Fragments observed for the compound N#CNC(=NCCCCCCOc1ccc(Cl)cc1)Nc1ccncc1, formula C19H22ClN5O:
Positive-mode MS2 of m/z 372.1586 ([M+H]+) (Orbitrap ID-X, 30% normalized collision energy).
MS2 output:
m/z 83.0852 intensité 32 "C6H11+"; m/z 95.0602 intensité 725 "C5H7N2+"; m/z 120.0556 intensité 999 "C6H6N3+"; m/z 145.0509 intensité 197 "C7H5N4+"; m/z 228.1150 intensité 64; m/z 372.1613 intensité 50
